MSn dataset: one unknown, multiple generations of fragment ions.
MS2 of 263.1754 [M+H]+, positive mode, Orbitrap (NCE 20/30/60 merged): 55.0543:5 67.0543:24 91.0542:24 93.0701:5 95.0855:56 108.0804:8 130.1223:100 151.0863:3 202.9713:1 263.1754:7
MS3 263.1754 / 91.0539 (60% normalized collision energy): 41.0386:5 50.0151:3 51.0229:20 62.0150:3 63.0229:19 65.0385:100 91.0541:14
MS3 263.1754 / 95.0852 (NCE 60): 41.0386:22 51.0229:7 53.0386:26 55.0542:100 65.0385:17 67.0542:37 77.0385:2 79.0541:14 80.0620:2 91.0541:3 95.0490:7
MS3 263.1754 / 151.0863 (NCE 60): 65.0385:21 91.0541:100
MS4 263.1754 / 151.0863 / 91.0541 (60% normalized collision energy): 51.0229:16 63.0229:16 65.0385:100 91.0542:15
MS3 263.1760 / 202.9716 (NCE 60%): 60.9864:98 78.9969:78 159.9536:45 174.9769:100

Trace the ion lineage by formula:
C15H23N2O2+, minus C8H16N2O2 gives C7H7+
C15H23N2O2+, minus C8H12N2O2 gives C7H11+
C15H23N2O2+, minus C7H12O gives C8H11N2O+, minus CH4N2O gives C7H7+
Question: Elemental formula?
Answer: C15H22N2O2
Question: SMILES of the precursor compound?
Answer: O=C(NCc1ccccc1)NC1CCCCC1CO
